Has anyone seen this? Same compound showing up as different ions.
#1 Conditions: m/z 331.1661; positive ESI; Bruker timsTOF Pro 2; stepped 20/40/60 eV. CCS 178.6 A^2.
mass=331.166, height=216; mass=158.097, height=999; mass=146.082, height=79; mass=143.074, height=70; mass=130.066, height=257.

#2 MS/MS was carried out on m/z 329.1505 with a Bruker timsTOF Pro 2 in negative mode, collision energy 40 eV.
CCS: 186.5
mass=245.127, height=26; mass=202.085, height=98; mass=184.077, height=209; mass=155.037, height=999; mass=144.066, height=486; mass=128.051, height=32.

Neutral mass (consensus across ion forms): 330.1588 from 331.1661 as [M+H]+, 330.1578 from 329.1505 as [M-H]-
Q: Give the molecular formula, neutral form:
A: C18H22N2O4
Q: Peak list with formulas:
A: from the [M+H]+ precursor, 158.097 C11H12N+; 146.082 C6H12NO3+; 143.074 C10H9N+; 130.066 C9H8N+
Q: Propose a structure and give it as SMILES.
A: CCn1cc(CC(=O)N2CCOC(CC(=O)O)C2)c2ccccc21
Q: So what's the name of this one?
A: 2-{4-[2-(1-ethyl-1H-indol-3-yl)acetyl]morpholin-2-yl}acetic acid
